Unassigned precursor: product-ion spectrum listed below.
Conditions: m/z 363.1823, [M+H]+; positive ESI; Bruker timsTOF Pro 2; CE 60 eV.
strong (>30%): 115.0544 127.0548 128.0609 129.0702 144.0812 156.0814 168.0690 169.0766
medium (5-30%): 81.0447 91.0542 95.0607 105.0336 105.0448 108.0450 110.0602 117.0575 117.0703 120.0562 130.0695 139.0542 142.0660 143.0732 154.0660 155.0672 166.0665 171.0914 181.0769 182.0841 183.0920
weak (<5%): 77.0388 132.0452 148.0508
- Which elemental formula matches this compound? C21H22N4O2
- Annotated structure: CCOc1ccc(NC(=O)N2CCc3[nH]cnc3C2c2ccccc2)cc1
